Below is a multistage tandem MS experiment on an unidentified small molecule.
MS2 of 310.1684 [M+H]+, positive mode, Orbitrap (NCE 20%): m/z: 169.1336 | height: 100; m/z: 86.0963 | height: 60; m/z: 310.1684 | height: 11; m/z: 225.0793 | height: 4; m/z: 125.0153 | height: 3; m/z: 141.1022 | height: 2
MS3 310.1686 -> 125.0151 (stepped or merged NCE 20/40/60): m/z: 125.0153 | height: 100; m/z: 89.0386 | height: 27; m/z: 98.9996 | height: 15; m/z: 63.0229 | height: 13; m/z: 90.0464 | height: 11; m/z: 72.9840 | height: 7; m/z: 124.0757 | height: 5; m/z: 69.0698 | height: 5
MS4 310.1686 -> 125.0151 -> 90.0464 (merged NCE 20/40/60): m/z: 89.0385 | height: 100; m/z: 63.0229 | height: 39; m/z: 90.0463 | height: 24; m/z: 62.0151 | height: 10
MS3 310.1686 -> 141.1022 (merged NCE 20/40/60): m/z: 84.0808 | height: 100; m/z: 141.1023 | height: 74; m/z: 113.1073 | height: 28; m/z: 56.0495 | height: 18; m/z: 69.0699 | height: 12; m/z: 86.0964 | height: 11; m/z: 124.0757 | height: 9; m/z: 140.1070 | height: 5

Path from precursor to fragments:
C16H25ClN3O+ -(C9H19N3O)-> C7H6Cl+ -(Cl)-> C7H6+
C16H25ClN3O+ -(C9H12ClN)-> C7H13N2O+
MolecularFormula: C16H24ClN3O. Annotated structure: C1CCCCN1C(=O)C(N)CCNCc1ccc(Cl)cc1.
